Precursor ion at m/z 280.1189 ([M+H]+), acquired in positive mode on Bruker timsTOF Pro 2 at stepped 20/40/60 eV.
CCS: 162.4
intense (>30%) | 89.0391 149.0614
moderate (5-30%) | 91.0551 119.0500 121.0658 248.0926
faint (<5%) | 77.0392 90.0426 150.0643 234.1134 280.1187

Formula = C14H17NO5
Smiles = COCc1cccc(C(=O)N2CCOC(C(=O)O)C2)c1
